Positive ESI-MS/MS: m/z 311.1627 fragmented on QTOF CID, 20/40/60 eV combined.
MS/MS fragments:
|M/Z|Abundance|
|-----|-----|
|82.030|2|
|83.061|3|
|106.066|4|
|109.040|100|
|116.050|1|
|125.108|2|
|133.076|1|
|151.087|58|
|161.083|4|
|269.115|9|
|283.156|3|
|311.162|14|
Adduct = [M+H]+
Formula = C16H18N6O
Smiles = Cc1nn(C(C)C)cc1C(=O)Nc1cccc(-c2cn[nH]n2)c1
